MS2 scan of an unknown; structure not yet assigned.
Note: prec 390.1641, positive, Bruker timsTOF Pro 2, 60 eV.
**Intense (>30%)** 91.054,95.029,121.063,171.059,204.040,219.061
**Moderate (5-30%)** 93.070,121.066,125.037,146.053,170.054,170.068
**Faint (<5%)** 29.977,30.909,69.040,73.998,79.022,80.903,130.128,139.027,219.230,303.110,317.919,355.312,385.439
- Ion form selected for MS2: [M+H]+
- Best-fit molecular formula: C20H21F2N3O3
- Exam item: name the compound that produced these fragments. 4-ethyl-N-{[3-fluoro-4-(2-fluorophenoxy)phenyl]methyl}-3-oxopiperazine-1-carboxamide
- Proposed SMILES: c1(F)cc(CNC(=O)N2CCN(CC)C(=O)C2)ccc1Oc1ccccc1F
